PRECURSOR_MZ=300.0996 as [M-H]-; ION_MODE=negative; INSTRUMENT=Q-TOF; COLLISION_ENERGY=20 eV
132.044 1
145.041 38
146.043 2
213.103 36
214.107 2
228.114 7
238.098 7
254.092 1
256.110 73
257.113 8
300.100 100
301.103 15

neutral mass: 301.1063
formula: C15H15N3O4
fragments: 256.110 C14H14N3O2-; 238.098 C14H12N3O-; 228.114 C13H14N3O-; 145.041 C8H5N2O-
neutral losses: CO2 (carbon dioxide) to 256.110
smiles: O=C(O)C1CCCCN1C(=O)c1n[nH]c(=O)c2ccccc12
name: (2R)-1-(4-oxo-3,4-dihydrophthalazine-1-carbonyl)piperidine-2-carboxylic acid
